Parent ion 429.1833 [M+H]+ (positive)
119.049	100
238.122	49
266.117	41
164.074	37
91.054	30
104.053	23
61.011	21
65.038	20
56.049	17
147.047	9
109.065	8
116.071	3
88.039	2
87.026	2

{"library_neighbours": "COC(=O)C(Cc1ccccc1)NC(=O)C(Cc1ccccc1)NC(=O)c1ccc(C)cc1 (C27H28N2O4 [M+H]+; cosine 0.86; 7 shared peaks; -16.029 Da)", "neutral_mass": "428.1770", "formula": "C23H28N2O4S", "smiles": "COC(=O)C(CCSC)NC(=O)C(Cc1ccccc1)NC(=O)c1ccc(C)cc1", "instrument": "Orbitrap ID-X, MSn scans merged into one pseudo-MS2", "collision_energy": "merged NCE 15/20/40/60"}
